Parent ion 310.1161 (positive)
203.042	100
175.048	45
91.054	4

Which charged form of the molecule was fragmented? [M+H]+. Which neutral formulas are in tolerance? C15H14F3N3O (-0.2 ppm), C10H20FN5OS2 (-1.6 ppm), C7H18F3N5O3S (+1.9 ppm), C18H13F2N3 (+3.5 ppm); 20 CHNOPSFCl formulas within 5 ppm. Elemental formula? C15H14F3N3O. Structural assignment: O=C(CNc1ccc(C(F)(F)F)cn1)NCc1ccccc1. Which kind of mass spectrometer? Orbitrap ID-X. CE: NCE 20.
